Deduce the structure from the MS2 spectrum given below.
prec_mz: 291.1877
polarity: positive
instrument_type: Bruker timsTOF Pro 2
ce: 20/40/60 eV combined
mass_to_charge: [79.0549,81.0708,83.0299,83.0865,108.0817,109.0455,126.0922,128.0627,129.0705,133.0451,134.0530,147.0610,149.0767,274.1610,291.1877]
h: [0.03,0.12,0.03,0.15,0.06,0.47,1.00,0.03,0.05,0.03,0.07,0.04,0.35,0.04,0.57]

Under [M+H]+, neutral M equals 291.1877 - 1.0073 = 290.1804 Da.
Candidates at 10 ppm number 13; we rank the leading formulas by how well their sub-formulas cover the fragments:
C17H23FN2O +3.4 ppm, 89%
C14H24F2N2O2 -0.6 ppm, 45%
C14H27FN2OS -8.2 ppm, 45%
C9H22N8O3 -3.7 ppm, 44%
Taking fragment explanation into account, C17H23FN2O ranks highest (+3.4 ppm; RDBE 7).
Main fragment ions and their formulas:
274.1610 C17H21FNO+, loss of ammonia (H3N)
149.0767 C10H10F+, loss of C7H14N2O
134.0530 C9H7F+, loss of C8H17N2O
126.0922 C7H12NO+, loss of C10H12FN
109.0455 C7H6F+, loss of C10H18N2O; fluorobenzyl
83.0865 C6H11+, loss of C11H13FN2O
81.0708 C6H9+, loss of C11H15FN2O
So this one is 3-{[3-(4-fluorophenyl)cyclobutyl]amino}cyclohexane-1-carboxamide, C17H23FN2O, with SMILES Fc1ccc(C2CC(NC3CCCC(C(N)=O)C3)C2)cc1.
